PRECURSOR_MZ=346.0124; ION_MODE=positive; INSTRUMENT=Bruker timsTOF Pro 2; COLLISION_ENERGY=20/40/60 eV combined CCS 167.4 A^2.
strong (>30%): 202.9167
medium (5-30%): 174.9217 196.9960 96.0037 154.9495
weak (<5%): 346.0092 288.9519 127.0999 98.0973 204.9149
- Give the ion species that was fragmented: [M+H]+
- Molecular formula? C13H16BrNO3S
- Identify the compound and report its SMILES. N(C(=O)C(C)(C)S(=O)(=O)c1ccc(Br)cc1)C1CC1
